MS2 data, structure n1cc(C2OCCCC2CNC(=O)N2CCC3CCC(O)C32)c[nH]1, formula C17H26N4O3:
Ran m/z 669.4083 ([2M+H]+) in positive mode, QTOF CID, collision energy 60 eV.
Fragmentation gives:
strong (>30%):
154.0870, 183.1134
medium (5-30%):
165.1032, 153.1021, 171.1155, 126.0914, 121.0775, 136.0768
weak (<5%):
147.0925, 93.0590, 333.1927, 94.0653
